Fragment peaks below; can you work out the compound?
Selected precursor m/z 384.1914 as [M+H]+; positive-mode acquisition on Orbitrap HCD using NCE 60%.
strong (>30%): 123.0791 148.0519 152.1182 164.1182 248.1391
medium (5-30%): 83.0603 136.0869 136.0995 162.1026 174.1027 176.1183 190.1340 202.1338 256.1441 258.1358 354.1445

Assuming [M+H]+, what neutral mass results? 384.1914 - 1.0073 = 383.1841 Da.
Mass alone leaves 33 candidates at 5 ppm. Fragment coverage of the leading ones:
C21H25N3O4 -1.0 ppm, 100%
C16H26ClN7O2 +1.2 ppm, 99%
C15H26N7O3P +1.7 ppm, 100%
Fragment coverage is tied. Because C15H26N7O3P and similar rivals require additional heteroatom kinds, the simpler C21H25N3O4 is chosen (-1.0 ppm; RDBE 11).
Reading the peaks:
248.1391 C13H18N3O2+, loss of C8H8O2
202.1338 C12H16N3+, loss of C9H10O4
164.1182 C9H14N3+, loss of C12H12O4
152.1182 C8H14N3+, loss of C13H12O4
148.0519 C9H8O2+, loss of C12H18N3O2
136.0869 C7H10N3+, loss of C14H16O4
123.0791 C6H9N3+, loss of C15H17O4
Verdict: CCCc1nc(C)cc(N2CC3c4cccc(OC)c4OCC3(C(=O)O)C2)n1 (formula C21H25N3O4).
